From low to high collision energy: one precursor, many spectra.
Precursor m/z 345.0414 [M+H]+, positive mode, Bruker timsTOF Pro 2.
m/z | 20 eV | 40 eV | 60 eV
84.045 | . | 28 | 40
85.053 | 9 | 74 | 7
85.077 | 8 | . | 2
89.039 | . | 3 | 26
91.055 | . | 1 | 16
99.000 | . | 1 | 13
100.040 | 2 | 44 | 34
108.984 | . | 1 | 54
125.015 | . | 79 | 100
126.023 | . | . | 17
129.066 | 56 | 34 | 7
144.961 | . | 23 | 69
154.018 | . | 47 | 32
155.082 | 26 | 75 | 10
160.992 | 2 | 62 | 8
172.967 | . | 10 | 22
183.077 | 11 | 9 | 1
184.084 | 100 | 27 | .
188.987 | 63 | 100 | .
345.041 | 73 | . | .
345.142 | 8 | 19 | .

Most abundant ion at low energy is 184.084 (C8H12N2O3+); at high energy it is 125.015 (C7H6Cl+).
Q: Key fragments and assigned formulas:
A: 188.987 C8H7Cl2O+, 184.084 C8H12N2O3+, 183.077 C8H11N2O3+, 160.992 C7H7Cl2+, 155.082 C7H11N2O2+, 144.961 C6H3Cl2+, 129.066 C5H9N2O2+, 126.023 C7H7Cl+
Q: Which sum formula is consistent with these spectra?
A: C14H14Cl2N2O4
Q: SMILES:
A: CC(Oc1ccc(Cl)c(Cl)c1)C(=O)N1CC2(CNC(=O)O2)C1
